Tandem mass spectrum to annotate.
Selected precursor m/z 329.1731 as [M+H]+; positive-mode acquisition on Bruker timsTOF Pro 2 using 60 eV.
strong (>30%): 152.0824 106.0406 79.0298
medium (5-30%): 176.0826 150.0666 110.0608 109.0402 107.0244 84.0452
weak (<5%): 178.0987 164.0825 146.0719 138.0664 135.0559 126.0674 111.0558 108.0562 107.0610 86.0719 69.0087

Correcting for [M+H]+, the parent compound comes out at 329.1731 - 1.0073 = 328.1658 Da.
Of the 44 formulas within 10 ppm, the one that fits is C16H20N6O2 (+3.2 ppm, RDBE 10).
Diagnostic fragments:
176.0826 C9H10N3O+, loss of C7H11N3O
152.0824 C7H10N3O+, loss of C9H11N3O
150.0666 C7H8N3O+, loss of C9H13N3O
135.0559 C7H7N2O+, loss of C9H14N4O
109.0402 C5H5N2O+, loss of C11H16N4O
107.0244 C5H3N2O+, loss of C11H18N4O
106.0406 C5H4N3+, loss of C11H17N3O2
84.0452 C4H6NO+, loss of C12H15N5O
79.0298 C4H3N2+, loss of C12H18N4O2
It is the C16H20N6O2 compound drawn as CCOc1cc(C)nc(N2CCN(C(=O)c3cnccn3)CC2)n1.
